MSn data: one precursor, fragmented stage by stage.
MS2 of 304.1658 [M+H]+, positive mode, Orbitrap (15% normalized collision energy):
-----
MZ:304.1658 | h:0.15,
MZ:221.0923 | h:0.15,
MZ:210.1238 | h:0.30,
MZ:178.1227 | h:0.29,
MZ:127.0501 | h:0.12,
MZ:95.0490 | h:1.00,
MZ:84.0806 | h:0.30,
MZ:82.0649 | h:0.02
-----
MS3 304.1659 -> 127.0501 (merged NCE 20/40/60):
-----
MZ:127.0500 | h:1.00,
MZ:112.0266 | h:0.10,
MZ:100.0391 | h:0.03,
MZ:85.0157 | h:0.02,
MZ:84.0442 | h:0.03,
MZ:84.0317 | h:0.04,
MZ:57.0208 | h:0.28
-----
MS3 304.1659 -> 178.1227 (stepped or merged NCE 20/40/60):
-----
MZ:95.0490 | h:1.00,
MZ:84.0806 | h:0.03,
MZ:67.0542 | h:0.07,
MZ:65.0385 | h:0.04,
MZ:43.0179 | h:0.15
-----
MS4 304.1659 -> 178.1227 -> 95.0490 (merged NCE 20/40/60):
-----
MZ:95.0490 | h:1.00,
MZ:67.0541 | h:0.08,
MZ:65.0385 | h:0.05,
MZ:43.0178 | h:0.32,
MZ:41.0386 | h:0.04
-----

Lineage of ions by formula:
C16H22N3O3+ -(C11H15NO)-> C5H7N2O2+
C16H22N3O3+ -(C5H6N2O2)-> C11H16NO+ -(C5H9N)-> C6H7O+
1. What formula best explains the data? C16H21N3O3
2. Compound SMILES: COc1cnc(OC2CCN(Cc3ccc(C)o3)CC2)nc1
